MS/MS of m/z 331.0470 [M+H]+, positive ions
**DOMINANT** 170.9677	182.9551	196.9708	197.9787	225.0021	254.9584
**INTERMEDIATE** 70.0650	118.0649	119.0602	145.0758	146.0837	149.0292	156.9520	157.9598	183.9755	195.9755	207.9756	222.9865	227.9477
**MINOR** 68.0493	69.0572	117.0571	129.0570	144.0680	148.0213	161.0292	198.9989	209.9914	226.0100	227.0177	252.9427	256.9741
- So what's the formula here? C13H19BrN2OS
- Key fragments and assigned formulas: 254.9584 C9H8BrN2S+, 225.0021 C9H10BrN2+, 196.9708 C7H6BrN2+
- Diagnostic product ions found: 70.0650 = pyrrolinium (proline/pyrrolidine immonium)
- Write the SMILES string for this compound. CC(C)(C)[S+]([O-])N1CCCC1c1cncc(Br)c1
- Instrument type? Orbitrap ID-X
- CE: NCE 60
